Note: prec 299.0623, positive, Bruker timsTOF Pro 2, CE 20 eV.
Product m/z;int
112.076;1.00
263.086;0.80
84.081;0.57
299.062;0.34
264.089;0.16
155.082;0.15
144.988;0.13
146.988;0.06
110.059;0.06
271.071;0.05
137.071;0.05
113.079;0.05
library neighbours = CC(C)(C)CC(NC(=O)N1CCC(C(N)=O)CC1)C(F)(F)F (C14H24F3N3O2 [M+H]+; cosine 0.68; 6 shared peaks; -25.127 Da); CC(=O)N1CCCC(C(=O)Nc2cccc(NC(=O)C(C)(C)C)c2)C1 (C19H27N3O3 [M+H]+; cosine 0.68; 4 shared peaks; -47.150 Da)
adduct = [M+H-NH3]+
neutral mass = 315.0808
formula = C13H18ClN3O2S
diagnostic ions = 84.081 = tetrahydropyridinium (piperidine type)
rdbe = 6
smiles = s1c(Cl)ccc1CCNC(=O)C1CCCN(C(N)=O)C1
name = N3-[2-(5-chlorothiophen-2-yl)ethyl]piperidine-1,3-dicarboxamide
